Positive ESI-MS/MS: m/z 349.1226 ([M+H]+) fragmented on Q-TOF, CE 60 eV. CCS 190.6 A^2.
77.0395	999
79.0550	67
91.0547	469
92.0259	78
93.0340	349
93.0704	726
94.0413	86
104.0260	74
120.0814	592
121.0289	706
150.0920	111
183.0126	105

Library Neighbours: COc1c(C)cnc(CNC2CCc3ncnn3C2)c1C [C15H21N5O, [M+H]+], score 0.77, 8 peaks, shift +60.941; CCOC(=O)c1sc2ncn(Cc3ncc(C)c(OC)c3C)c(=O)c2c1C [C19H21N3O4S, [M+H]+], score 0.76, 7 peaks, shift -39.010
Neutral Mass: 348.1144
Formula: C17H20N2O4S
Fragments: 183.0126 C8H7O3S+; 150.0920 C9H12NO+; 120.0814 C8H10N+; 104.0260 C7H4O+; 91.0547 C7H7+; 79.0550 C6H7+; 77.0395 C6H5+
Diagnostic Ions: 77.0395 = phenyl
Smiles: COc1c(C)cnc(CNC(=O)c2ccc(S(C)(=O)=O)cc2)c1C
